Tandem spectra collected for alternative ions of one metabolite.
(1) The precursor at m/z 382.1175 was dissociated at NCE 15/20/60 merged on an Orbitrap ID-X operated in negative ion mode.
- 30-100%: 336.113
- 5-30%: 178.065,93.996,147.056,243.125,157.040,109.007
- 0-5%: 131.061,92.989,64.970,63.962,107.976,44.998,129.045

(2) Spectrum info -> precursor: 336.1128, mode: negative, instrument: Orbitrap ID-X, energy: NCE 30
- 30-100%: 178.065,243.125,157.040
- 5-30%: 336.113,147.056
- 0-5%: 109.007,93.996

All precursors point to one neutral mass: 337.1193 from 382.1175 as [M+HCOO]-; 337.1201 from 336.1128 as [M-H]-.
Q: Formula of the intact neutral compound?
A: C14H19N5O3S
Q: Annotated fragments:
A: from the [M-H]- precursor, 243.125 C13H15N4O-, 178.065 C5H12N3O2S-, 109.007 CH5N2O2S-, 93.996 CH4NO2S-
Q: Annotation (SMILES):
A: CNS(=O)(=O)N1CCN(C(=O)Cc2c[nH]c3ncccc23)CC1
